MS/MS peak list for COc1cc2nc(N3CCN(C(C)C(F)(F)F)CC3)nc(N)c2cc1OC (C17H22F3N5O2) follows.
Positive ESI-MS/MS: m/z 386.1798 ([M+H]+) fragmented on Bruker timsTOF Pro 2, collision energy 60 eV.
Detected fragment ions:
mz,intensity,formula
120.0628,6,C5H8F2N+
140.0691,7,C5H9F3N+
174.0908,7,
202.0863,7,
203.0937,22,
204.0811,12,
205.0784,6,
229.0728,6,C11H9N4O2+
231.0886,100,C11H11N4O2+
233.1043,8,C11H13N4O2+
247.1199,14,C12H15N4O2+
257.1042,22,C13H13N4O2+
Ion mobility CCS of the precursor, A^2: 193.5
